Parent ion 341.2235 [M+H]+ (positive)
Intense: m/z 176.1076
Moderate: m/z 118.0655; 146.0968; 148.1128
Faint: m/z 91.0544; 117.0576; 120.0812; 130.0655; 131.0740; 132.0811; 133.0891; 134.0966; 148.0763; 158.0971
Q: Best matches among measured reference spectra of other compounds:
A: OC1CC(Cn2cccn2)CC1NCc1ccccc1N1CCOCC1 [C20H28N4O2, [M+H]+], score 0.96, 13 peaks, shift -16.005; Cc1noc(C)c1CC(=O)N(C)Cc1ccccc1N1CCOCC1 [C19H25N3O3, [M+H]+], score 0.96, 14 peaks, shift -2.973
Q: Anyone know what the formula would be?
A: C21H28N2O2
Q: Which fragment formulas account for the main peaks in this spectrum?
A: 176.1076 C11H14NO+, 148.1128 C10H14N+, 146.0968 C10H12N+
Q: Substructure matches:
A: secondary amine; aniline nitrogen; benzene ring; morpholine
Q: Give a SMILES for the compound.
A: CCOC(CNCc1ccccc1N1CCOCC1)c1ccccc1
Q: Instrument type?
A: Bruker timsTOF Pro 2
Q: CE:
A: 40 eV
Q: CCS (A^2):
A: 181.5
